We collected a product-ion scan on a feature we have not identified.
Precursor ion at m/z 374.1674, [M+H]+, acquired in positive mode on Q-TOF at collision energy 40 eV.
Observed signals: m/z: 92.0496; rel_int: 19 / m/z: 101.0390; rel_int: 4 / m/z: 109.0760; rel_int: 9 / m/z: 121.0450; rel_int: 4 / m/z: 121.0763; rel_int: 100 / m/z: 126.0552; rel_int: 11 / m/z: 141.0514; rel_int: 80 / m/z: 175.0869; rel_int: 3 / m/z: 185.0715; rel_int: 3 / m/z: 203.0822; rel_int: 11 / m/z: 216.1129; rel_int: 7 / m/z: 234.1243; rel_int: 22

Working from [M+H]+: M = 374.1674 - 1.0073 = 373.1601 Da.
72 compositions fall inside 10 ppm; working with C20H21F2N3O2 (-0.2 ppm; RDBE 11).
Annotated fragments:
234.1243 C12H16N3O2+, loss of C8H6F2
203.0822 C11H11N2O2+, loss of C9H11F2N
141.0514 C8H7F2+, loss of C12H15N3O2
126.0552 C6H8NO2+, loss of C14H14F2N2
121.0763 C7H9N2+, loss of C13H13F2NO2
109.0760 C6H9N2+, loss of C14H13F2NO2
92.0496 C6H6N+, loss of C14H16F2N2O2
The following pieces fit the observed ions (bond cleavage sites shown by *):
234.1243 *N(C)C(=O)C1CC(=O)N(Cc2ccccn2)C1
203.0822 *C(=O)C1CC(=O)N(Cc2ccccn2)C1
141.0514 *C(C)c1ccc(F)c(F)c1
126.0552 *CN1CC(C(*)=O)CC1=O
Conclusion: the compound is CC(c1ccc(F)c(F)c1)N(C)C(=O)C1CC(=O)N(Cc2ccccn2)C1, formula C20H21F2N3O2.
